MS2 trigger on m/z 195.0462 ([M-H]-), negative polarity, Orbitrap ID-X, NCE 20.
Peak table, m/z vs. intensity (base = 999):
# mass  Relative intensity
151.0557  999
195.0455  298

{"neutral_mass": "196.0536", "formula": "C10H9FO3", "fragments": "151.0557 C9H8FO-", "smiles": "O=C(O)C1CCc2cc(F)ccc2O1"}
